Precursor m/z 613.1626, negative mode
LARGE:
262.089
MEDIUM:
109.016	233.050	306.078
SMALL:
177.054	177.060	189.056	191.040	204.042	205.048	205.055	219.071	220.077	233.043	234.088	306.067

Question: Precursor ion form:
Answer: [2M-H]-
Question: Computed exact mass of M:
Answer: 307.0856
Question: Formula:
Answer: C15H14FNO5
Question: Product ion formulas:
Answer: 177.060 C10H8FNO-
Question: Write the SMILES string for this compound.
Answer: CCOc1ccc(CNC(=O)c2ccc(C(=O)O)o2)cc1F
Question: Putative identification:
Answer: 5-{[(4-ethoxy-3-fluorophenyl)methyl]carbamoyl}furan-2-carboxylic acid
Question: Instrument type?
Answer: Bruker timsTOF Pro 2
Question: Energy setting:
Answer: 40 eV
Question: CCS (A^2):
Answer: 263.8
